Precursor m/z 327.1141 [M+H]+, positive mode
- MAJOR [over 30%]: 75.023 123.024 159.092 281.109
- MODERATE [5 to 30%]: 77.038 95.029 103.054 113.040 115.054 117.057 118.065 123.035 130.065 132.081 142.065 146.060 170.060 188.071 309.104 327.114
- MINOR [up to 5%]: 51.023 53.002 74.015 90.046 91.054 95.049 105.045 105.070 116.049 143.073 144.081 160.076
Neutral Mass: 326.1067
Formula: C18H15FN2O3
Neutral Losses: CH2O2 (formic acid (or H2O + CO)) to 281.109
Diagnostic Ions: 159.092 = tryptophan immonium; 130.065 = indolylmethyl (quinolinium); 77.038 = phenyl
Smiles: O=C(NC(Cc1c[nH]c2ccccc12)C(=O)O)c1ccc(F)cc1
Instrument: Orbitrap ID-X, MSn scans merged into one pseudo-MS2
Collision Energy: merged NCE 15/20/40/60
